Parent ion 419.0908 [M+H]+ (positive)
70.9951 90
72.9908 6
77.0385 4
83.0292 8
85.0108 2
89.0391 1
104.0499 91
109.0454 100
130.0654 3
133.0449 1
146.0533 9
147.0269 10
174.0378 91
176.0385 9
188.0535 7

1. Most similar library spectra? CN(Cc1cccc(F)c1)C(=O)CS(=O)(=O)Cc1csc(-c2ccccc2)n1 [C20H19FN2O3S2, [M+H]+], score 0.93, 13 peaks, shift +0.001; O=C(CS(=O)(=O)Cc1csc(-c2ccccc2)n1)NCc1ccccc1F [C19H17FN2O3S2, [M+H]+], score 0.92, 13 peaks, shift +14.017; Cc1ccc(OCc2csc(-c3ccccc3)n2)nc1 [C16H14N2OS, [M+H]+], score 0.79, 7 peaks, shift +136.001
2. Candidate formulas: C20H19FN2O3S2 (+3.4 ppm), C16H15F4N4O3P (+4.1 ppm), C17H20F6OS2 (-5.9 ppm), C19H19ClN4O3S (-7.5 ppm), C11H19N10O2PS2 (-8.7 ppm); 273 CHNOPSFCl formulas within 10 ppm
3. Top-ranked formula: C20H19FN2O3S2
4. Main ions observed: 188.0535 C8H11FNOS+, 130.0654 C9H8N+, 109.0454 C7H6F+, 104.0499 C7H6N+, 77.0385 C6H5+
5. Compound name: N-[(2-fluorophenyl)methyl]-N-methyl-2-[(2-phenyl-1,3-thiazol-4-yl)methanesulfonyl]acetamide
6. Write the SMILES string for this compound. CN(Cc1ccccc1F)C(=O)CS(=O)(=O)Cc1csc(-c2ccccc2)n1
7. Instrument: Bruker timsTOF Pro 2
8. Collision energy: 60 eV
9. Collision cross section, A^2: 191.0
